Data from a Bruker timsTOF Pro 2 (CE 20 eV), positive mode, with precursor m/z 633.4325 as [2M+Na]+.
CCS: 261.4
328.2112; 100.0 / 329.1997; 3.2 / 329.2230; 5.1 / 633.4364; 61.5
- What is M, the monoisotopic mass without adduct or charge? 305.2216
- What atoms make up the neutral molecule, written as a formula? C16H27N5O
- Fragmentation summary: 328.2112 C16H27N5NaO+
